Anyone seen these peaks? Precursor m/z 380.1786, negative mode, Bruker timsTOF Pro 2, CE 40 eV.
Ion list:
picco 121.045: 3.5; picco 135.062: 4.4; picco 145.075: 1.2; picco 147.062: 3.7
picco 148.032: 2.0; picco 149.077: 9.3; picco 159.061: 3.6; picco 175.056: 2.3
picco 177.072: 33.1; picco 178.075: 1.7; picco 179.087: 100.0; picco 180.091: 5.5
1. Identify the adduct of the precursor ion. [M-H]-
2. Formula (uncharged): C22H24FN3O2
3. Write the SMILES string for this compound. Cc1ccc2c(c1)nc(CNC(=O)C1(c3cccc(F)c3)CCOCC1)n2C
